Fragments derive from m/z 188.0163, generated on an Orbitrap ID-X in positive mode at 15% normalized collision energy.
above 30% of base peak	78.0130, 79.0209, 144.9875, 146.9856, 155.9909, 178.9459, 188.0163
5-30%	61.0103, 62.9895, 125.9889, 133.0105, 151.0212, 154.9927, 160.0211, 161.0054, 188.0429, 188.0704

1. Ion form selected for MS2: [M+H-H2O]+
2. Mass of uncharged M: 205.0197
3. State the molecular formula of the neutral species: C10H7NO2S
4. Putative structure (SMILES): O=C(O)c1ncsc1-c1ccccc1
